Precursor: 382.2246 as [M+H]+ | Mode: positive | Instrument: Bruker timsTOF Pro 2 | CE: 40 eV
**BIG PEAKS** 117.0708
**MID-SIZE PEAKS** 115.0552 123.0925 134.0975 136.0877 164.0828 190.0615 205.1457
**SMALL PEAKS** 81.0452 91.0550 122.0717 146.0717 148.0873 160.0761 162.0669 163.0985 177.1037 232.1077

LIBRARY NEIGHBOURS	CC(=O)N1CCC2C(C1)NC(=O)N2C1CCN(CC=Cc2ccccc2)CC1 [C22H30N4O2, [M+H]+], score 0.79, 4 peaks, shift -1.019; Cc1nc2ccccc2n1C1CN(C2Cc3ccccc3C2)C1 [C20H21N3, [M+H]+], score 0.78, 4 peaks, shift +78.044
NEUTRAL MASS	381.2165
FORMULA	C21H27N5O2
FRAGMENTS	190.0615 C9H8N3O2+, 136.0877 C7H10N3+, 123.0925 C7H11N2+, 117.0708 C9H9+, 115.0552 C9H7+
GROUPS	lactam; urea; benzene ring; pyrazole
SMILES	CC1c2ccccc2CN1C(=O)NC1CCC(=O)NC1c1ccnn1C(C)C
